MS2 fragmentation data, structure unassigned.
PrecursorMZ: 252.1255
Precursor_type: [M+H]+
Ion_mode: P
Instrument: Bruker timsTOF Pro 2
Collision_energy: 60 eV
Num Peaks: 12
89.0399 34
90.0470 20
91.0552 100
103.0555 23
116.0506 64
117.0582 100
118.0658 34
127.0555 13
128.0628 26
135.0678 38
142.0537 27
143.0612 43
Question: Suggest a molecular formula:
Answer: C14H13N5
Question: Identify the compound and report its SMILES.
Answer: Cc1nc2ccc(N3Cc4ccccc4C3)nn2n1
